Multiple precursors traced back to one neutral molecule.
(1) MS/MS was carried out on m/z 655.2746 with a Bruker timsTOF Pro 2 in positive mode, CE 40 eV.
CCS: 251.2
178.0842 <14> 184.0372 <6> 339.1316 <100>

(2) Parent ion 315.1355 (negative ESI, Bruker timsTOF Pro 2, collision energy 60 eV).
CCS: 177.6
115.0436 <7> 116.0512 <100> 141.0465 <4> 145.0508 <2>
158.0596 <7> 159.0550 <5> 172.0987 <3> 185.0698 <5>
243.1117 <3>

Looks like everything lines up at 316.1427 from 655.2746 as [2M+Na]+; 316.1428 from 315.1355 as [M-H]- neutral.
1. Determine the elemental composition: C17H20N2O4
2. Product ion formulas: from the [2M+Na]+ precursor, 339.1316 C17H20N2NaO4+; 178.0842 C8H13NNaO2+
3. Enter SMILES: O=C(O)CCN(C(=O)c1ccc2[nH]ccc2c1)C1CCOCC1
